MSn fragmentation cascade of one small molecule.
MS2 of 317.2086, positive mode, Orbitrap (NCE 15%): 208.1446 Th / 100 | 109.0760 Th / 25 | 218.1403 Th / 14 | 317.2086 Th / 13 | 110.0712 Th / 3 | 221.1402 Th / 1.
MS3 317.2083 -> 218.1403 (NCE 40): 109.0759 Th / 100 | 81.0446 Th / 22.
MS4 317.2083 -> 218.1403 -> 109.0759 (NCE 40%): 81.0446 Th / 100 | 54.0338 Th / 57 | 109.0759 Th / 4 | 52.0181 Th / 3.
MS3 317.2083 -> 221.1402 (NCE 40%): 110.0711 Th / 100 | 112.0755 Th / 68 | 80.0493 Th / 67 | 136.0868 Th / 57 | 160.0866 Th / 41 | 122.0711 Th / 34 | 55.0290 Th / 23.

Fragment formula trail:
C16H25N6O+ -(C5H8N2)-> C11H17N4O+
Fragmented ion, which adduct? [M+H]+. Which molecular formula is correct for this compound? C16H24N6O. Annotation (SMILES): CCn1cc(CN2CC(OC)CC2c2nnc3n2CCC3)cn1.
